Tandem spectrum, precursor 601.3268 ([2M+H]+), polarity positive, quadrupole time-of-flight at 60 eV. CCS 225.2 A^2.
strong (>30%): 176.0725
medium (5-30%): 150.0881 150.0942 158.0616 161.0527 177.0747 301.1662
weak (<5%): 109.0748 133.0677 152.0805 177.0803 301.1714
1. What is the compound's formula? C16H20N4O2
2. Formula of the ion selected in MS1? C32H41N8O4+
3. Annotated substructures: phenol; urea; benzene ring; pyrazole
4. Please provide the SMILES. Cn1cc(CCNC(=O)N2CCc3ccc(O)cc3C2)cn1
